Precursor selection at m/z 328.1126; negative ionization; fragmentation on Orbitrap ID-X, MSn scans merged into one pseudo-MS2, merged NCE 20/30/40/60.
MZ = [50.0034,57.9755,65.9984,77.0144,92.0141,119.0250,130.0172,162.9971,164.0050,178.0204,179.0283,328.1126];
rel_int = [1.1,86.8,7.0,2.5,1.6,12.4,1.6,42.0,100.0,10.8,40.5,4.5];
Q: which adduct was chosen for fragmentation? [M-H]-. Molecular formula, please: C17H19N3O2S. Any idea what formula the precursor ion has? C17H18N3O2S-. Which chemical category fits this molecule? Benzimidazoles. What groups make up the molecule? methoxy, thioether, benzene ring, pyridine, imidazole. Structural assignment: COc1ccc2nc(SCc3ncc(C)c(OC)c3C)[nH]c2c1. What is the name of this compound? Ufiprazole.
